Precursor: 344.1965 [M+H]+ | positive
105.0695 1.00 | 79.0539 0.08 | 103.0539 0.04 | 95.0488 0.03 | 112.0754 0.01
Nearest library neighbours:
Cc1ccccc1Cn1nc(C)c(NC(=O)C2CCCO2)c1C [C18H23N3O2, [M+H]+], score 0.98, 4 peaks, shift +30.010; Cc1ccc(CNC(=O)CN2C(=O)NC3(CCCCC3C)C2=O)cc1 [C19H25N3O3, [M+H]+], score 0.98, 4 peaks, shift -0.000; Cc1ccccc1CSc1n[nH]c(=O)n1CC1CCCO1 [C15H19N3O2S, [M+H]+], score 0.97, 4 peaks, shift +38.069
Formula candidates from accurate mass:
C19H25N3O3 (-1.1 ppm), C11H27ClFN7O2 (-1.9 ppm), C12H30FN5OS2 (+4.8 ppm); 19 CHNOPSFCl formulas within 5 ppm
Assigned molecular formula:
C19H25N3O3
Deduce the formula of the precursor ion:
C19H26N3O3+
Which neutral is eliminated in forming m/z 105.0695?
C11H17N3O3
Functional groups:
amide, lactam, benzene ring, piperazine
SMILES:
Cc1ccc(CN2CC(C(=O)N3CCNC(=O)C3(C)C)CC2=O)cc1
Which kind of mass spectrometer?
Orbitrap ID-X
Which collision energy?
NCE 60
